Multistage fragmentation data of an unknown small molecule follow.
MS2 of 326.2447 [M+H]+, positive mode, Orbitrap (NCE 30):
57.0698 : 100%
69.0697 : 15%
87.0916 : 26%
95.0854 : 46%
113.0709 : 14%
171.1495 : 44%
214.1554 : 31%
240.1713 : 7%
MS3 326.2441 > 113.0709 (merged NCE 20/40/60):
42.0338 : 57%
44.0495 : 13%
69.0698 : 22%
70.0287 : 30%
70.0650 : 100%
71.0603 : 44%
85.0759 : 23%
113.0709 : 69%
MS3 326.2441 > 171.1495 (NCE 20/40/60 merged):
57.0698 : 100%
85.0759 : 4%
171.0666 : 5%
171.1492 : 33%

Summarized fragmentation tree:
C17H32N3O3+ -(C12H23NO2)-> C5H9N2O+
C17H32N3O3+ -(C8H13NO2)-> C9H19N2O+
1. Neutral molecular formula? C17H31N3O3
2. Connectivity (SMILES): N(C(=O)N1CCN(C(=O)C(C)(C)C)CC1)C1CCOC(C)(C)C1
